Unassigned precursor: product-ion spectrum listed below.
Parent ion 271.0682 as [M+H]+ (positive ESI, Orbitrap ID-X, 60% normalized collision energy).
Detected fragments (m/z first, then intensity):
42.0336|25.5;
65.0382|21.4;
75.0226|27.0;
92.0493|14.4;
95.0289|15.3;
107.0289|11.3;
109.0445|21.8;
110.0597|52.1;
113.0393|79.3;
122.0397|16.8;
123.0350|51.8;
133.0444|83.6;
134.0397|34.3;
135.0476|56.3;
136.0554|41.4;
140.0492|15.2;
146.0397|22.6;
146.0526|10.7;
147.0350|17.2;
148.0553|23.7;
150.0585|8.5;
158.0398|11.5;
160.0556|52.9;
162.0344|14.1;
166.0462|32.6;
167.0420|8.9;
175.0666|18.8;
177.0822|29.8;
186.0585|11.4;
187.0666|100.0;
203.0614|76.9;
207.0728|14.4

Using [M+H]+, the arithmetic 271.0682 - 1.0073 gives 270.0609 Da for M.
A 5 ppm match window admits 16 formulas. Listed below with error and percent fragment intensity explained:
C15H8F2N2O +1.7 ppm, 85%
C8H16FN2O3PS +2.2 ppm, 62%
C12H9F3N2O2 -2.5 ppm, 89%
C7H12F2N4O3S +4.1 ppm, 53%
C13H13F2O2P -4.4 ppm, 53%
m/z 177.0822 -> C10H10FN2+ (from C12H9F3N2O2); no match within C15H8F2N2O.
Most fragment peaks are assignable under C12H9F3N2O2, so it is kept (-2.5 ppm, RDBE 8).
So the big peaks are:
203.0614 C11H8FN2O+, loss of CH2F2O
187.0666 C11H8FN2+, loss of CH2F2O2
177.0822 C10H10FN2+, loss of C2F2O2
175.0666 C10H8FN2+, loss of C2H2F2O2
160.0556 C10H7FN+, loss of C2H3F2NO2
109.0445 C7H6F+, loss of C5H4F2N2O2; fluorobenzyl
75.0226 C6H3+, loss of C6H7F3N2O2
Substructures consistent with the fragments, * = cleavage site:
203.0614 *C(=O)c1c(C)nn(-c2cccc(F)c2)c1*
177.0822 *c1c(C)nn(-c2cccc(F)c2)c1*
175.0666 *c1c(C)nn(-c2cccc(F)c2)c1*
75.0226 *c1cccc(*)c1
Formula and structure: C12H9F3N2O2; n1(-c2cccc(F)c2)nc(C)c(C(=O)O)c1C(F)F
